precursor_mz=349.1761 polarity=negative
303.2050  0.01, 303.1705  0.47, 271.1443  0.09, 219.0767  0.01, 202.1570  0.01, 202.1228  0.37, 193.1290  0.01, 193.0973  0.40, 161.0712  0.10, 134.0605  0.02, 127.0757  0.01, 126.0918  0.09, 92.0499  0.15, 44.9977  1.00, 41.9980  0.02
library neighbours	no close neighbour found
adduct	[M+HCOO]-
formula	C17H24N2O3
precursor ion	C18H25N2O5-
groups	amide, methoxy, benzene ring
smiles	COCCNC(=O)c1cccc(NC(=O)C2CCCCC2)c1
instrument	Orbitrap ID-X
collision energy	NCE 60%
